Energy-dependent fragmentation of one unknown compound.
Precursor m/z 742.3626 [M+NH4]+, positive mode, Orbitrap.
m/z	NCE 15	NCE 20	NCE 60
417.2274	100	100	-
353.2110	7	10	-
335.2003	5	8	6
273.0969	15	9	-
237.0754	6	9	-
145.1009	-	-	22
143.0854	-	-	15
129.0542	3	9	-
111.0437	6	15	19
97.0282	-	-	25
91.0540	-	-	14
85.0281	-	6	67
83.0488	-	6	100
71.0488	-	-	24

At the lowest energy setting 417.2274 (C24H33O6+) is the base peak; at the highest, 83.0488 (C5H7O+) is.
FRAGMENTS	417.2274 C24H33O6+; 353.2110 C23H29O3+; 273.0969 C12H17O7+; 145.1009 C11H13+; 143.0854 C11H11+; 111.0437 C6H7O2+; 97.0282 C5H5O2+; 91.0540 C7H7+
FORMULA	C36H52O15
SMILES	OC1C(O)C(CO)OC(OC2C(C)OC(OC3CCC4(C=O)C5CCC6(C)C(c7ccc(=O)oc7)CCC6(O)C5CCC4(O)C3)C(O)C2O)C1O
NAME	Hellebrin
